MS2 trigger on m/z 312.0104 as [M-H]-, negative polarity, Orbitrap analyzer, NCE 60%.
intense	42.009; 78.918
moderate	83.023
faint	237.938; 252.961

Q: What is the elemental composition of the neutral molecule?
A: C10H12BrN5O2
Q: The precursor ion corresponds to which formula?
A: C10H11BrN5O2-
Q: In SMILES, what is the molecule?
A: O(C)c1c(Br)cc(CNc2nn[nH]n2)cc1OC
